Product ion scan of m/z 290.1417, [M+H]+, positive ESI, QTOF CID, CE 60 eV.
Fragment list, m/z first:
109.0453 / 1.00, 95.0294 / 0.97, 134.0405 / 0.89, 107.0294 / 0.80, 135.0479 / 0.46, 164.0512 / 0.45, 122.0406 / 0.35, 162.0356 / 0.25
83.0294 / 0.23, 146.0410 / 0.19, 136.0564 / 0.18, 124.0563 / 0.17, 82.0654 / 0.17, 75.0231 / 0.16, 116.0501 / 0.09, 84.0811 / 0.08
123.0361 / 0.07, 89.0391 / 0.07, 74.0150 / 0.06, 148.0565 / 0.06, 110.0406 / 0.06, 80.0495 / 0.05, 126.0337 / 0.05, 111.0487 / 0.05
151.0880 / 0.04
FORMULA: C14H16FN5O
SMILES: NCC1CCN(C(=O)c2cn(-c3ccc(F)cc3)nn2)C1
